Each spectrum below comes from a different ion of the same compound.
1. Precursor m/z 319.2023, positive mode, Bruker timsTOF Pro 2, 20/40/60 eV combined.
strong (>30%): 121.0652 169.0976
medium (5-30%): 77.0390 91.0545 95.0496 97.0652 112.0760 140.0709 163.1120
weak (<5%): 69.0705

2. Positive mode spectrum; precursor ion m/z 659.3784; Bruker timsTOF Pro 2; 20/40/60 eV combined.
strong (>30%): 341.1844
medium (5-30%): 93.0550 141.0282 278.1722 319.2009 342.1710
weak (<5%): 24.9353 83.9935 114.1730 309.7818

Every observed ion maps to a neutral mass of 318.1950 from 319.2023 as [M+H]+, 318.1946 from 659.3784 as [2M+Na]+.
Q: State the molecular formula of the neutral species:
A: C18H26N2O3
Q: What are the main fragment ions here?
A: from the [2M+Na]+ precursor, 341.1844 C18H26N2NaO3+
Q: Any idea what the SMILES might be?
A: CCCOc1ccc(CNC(=O)N2CCC23CCOC3)c(C)c1
